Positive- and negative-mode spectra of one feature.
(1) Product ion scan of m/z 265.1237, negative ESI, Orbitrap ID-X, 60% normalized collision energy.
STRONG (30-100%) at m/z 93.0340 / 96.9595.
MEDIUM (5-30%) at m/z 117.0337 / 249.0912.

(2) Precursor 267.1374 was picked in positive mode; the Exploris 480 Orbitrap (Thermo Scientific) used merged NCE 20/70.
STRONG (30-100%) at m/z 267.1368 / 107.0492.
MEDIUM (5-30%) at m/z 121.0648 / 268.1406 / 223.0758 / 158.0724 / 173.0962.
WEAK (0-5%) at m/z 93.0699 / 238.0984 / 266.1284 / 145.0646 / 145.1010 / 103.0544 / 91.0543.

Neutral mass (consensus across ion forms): 266.1310 from 265.1237 as [M-H]-, 266.1301 from 267.1374 as [M+H]+
formula	C18H18O2
fragments	from the [M-H]- precursor, 249.0912 C17H13O2-; 93.0340 C6H5O-
smiles	CC=C(C(=CC)c1ccc(O)cc1)c1ccc(O)cc1
name	dienestrol
